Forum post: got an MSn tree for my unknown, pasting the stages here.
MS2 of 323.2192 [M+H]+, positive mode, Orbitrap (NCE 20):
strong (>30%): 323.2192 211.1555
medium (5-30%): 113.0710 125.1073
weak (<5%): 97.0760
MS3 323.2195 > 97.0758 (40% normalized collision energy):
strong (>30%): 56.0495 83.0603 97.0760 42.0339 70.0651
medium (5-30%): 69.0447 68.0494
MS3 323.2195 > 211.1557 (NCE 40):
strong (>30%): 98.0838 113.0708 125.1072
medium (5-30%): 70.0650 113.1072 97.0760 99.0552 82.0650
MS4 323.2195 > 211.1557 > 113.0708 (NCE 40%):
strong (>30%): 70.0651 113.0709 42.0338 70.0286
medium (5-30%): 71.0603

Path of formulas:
C15H27N6O2+ -(C10H18N4O2)-> C5H9N2+
C15H27N6O2+ -(C5H8N2O)-> C10H19N4O+ -(C5H10N2)-> C5H9N2O+
1. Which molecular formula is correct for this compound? C15H26N6O2
2. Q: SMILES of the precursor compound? CC(C)c1nc(CN2CCN(CCN3CCNC3=O)CC2)no1
